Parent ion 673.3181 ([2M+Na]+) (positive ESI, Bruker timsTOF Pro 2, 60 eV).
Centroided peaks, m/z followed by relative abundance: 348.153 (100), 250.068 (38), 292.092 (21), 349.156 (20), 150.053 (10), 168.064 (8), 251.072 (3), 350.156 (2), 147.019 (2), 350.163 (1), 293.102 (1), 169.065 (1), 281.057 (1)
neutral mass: 325.1638
formula: C15H23N3O5
smiles: CC(C)(C)c1noc(CCC(=O)N2CCOC(CC(=O)O)C2)n1
